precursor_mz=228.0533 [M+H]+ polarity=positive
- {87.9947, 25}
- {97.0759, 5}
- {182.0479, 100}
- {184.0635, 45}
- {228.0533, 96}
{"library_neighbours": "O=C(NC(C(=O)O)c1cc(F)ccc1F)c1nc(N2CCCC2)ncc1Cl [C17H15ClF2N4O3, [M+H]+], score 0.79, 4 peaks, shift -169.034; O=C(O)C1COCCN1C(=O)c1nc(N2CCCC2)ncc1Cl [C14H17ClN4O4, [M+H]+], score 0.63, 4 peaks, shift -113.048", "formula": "C9H10ClN3O2", "neutral_losses": "CO2 (carbon dioxide) to 184.0635, CH2O2 (formic acid (or H2O + CO)) to 182.0479", "smiles": "O=C(O)c1nc(N2CCCC2)ncc1Cl", "name": "5-chloro-2-(pyrrolidin-1-yl)pyrimidine-4-carboxylic acid", "instrument": "Orbitrap ID-X", "collision_energy": "20% (normalized)"}
